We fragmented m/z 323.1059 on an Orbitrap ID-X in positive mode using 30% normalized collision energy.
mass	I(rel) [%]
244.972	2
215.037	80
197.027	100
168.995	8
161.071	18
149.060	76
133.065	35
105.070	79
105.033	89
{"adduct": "[M+H]+", "precursor_ion": "C15H19N2O4S+", "formula": "C15H18N2O4S", "rdbe": "8", "smiles": "CC(C)c1cc(NS(=O)(=O)c2cccc3c2OCCC3)no1"}
